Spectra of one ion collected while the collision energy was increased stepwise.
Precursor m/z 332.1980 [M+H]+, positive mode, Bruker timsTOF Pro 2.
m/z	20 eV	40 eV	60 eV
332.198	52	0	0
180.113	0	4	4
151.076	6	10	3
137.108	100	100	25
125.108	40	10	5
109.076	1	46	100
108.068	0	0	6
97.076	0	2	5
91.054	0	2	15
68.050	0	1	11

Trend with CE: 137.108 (C8H13N2+) dominant early, 109.076 (C6H9N2+) dominant late.
Note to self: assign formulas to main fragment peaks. 151.076 C9H11O2+; 137.108 C8H13N2+; 125.108 C7H13N2+; 109.076 C6H9N2+; 91.054 C7H7+. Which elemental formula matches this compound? C18H25N3O3. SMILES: O=C(Cc1c(OC)cccc1OC)NCc1c(C)nn(CC)c1C.
